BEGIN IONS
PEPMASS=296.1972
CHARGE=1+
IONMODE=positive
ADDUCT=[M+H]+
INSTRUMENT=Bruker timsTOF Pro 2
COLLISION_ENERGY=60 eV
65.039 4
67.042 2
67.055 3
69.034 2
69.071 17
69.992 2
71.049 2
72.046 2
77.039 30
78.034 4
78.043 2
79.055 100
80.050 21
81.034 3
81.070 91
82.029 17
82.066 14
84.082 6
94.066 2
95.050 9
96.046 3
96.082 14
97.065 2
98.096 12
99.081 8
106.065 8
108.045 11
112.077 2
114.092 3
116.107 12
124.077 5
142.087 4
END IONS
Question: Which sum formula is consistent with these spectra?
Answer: C15H25N3O3
Question: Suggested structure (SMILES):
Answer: CN(C)C(CNC(=O)N1CCC(CO)CC1)c1ccco1
Question: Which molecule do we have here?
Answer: N-[2-(dimethylamino)-2-(furan-2-yl)ethyl]-4-(hydroxymethyl)piperidine-1-carboxamide
